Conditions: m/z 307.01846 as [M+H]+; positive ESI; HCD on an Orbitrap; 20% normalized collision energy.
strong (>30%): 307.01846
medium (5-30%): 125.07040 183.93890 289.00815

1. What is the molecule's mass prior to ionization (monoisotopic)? 306.0116
2. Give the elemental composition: C12H11BrN4O
3. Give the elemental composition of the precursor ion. C12H12BrN4O+
4. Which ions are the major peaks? 289.00815 C12H10BrN4+, 183.93890 C6H3BrNO+
5. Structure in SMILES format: Cc1cc(C)nc(NC(=O)c2cncc(Br)c2)n1
